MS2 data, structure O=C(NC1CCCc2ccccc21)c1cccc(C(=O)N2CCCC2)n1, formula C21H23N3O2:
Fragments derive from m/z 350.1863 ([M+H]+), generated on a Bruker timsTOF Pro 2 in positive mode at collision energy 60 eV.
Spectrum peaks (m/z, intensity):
>30%: 131.0864 [C10H11+],91.0551 [C7H7+]
5-30%: 116.0619 [C9H8+],106.0291 [C6H4NO+],121.0411 [C6H5N2O+],129.0707 [C10H9+],78.0335 [C5H4N+],115.0548 [C9H7+],175.0861 [C10H11N2O+],104.0134 [C6H2NO+],103.0545 [C8H7+]
<5%: 147.0911 [C9H11N2+]
